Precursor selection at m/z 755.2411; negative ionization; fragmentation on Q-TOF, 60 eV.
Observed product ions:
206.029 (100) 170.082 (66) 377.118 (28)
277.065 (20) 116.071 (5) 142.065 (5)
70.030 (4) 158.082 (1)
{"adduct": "[2M-H]-", "neutral_mass": "378.1249", "formula": "C18H22N2O5S", "smiles": "CC(C)(CNC(=O)CCNS(=O)(=O)c1ccc2ccccc2c1)C(=O)O"}
